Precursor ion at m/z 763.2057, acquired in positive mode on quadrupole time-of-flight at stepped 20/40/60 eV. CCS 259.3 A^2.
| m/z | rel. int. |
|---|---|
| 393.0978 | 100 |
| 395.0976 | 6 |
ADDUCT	[2M+Na]+
NEUTRAL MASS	370.1084
FORMULA	C20H19ClN2O3
RDBE	12
